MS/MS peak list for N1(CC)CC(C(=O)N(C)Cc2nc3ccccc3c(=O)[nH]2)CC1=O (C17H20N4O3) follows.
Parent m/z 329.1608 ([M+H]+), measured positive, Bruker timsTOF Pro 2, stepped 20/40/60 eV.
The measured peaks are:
Mass = 84.046; 112.077; 120.045; 129.046; 130.029; 132.045; 147.056; 159.056; 190.098; 226.098; 244.109; 272.104; 312.135; 329.162
abundance = 6; 7; 2; 5; 5; 3; 73; 4; 100; 9; 6; 33; 7; 79
